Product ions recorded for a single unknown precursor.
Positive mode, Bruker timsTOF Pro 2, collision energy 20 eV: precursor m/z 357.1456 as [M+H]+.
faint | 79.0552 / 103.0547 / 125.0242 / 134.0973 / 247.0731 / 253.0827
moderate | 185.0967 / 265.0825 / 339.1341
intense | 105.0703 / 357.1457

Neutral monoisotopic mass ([M+H]+): 357.1456 - 1.0073 = 356.1383 Da
Of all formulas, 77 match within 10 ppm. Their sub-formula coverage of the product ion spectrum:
C18H26FO2PS +2.3 ppm, 97%
C10H22FN6O5P +2.8 ppm, 99%
C19H20N2O5 +3.1 ppm, 99%
C17H22F2N2O2S +3.7 ppm, 97%
Candidate C19H20N2O5 preferred (+3.1 ppm, RDBE 11); candidates such as C10H22FN6O5P achieve the same coverage only with more heteroatom kinds.
Fragments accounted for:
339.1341 C19H19N2O4+, loss of water (H2O)
265.0825 C12H13N2O5+, loss of C7H8
253.0827 C11H13N2O5+, loss of C8H8
105.0703 C8H9+, loss of C11H12N2O5
Structural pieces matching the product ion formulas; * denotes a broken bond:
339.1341 *C(=O)c1ccc(CNC(=O)C2CC(=O)N(Cc3ccc(C)cc3)C2)o1
265.0825 *CN1CC(C(=O)NCc2ccc(C(=O)O)o2)CC1=O
253.0827 *N1CC(C(=O)NCc2ccc(C(=O)O)o2)CC1=O
105.0703 *Cc1ccc(C)cc1
In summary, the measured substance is Cc1ccc(CN2CC(C(=O)NCc3ccc(C(=O)O)o3)CC2=O)cc1, of composition C19H20N2O5.
Chiral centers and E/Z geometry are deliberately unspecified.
